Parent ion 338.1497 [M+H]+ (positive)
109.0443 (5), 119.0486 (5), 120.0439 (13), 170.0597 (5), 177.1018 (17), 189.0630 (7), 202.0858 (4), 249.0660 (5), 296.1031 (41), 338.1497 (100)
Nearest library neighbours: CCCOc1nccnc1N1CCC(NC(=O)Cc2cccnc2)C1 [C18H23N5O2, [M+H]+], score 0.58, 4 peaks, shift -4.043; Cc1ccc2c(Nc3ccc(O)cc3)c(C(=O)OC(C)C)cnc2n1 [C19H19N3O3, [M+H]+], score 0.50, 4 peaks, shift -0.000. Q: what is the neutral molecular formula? C19H19N3O3. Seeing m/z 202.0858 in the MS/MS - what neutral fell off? C7H8N2O. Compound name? 6-methyl-N-{3-[(2-oxo-2H-chromen-4-yl)amino]propyl}nicotinamide. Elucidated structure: Cc1ccc(C(=O)NCCCNc2cc(=O)oc3ccccc23)cn1. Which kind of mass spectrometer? Orbitrap ID-X. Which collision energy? NCE 20%.
